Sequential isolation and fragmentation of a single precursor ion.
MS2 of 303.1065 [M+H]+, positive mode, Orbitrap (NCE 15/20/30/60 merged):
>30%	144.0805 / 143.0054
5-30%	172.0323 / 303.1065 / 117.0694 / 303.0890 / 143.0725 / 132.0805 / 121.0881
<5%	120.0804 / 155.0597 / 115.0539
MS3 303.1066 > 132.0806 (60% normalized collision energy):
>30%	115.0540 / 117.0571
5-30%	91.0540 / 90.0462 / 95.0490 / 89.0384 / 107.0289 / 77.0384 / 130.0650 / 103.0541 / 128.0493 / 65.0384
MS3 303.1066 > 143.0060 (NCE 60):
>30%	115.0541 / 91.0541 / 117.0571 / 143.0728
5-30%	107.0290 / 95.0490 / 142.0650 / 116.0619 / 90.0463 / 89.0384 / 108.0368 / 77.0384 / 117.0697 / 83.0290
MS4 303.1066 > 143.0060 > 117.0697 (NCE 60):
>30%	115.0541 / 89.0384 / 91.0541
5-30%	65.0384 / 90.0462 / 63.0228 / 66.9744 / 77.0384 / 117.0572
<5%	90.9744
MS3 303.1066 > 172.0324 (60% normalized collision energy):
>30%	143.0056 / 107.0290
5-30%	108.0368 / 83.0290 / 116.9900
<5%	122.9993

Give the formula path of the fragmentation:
C17H17ClFN2+ -(C8H7ClFN)-> C9H10N+
C17H17ClFN2+ -(C10H12N2)-> C7H5ClF+
C17H17ClFN2+ -(C9H9N)-> C8H8ClFN+
1. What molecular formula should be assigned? C17H16ClFN2
2. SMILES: Fc1cccc(Cl)c1CNCCc1c[nH]c2ccccc12
